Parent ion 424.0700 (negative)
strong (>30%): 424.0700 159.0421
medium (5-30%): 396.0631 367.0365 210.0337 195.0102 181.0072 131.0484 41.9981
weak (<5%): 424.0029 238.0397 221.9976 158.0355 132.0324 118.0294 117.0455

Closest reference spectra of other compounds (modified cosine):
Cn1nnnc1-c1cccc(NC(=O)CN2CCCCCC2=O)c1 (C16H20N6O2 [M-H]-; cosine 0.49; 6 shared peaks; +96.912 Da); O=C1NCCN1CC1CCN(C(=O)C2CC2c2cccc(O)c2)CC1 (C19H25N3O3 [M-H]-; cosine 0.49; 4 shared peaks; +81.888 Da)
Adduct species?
[M-H]-
Determine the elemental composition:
C17H14F3N5O3S
Peak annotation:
238.0397 C8H8N5O2S-; 159.0421 C8H6F3-; 41.9981 CNO-
Which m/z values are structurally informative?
41.9981 = cyanate
Which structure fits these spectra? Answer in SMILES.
Cn1nnnc1-c1cccc(S(=O)(=O)NC(=O)Cc2ccc(C(F)(F)F)cc2)c1
Which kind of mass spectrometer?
Orbitrap ID-X
Collision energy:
NCE 20/30/45/60 merged
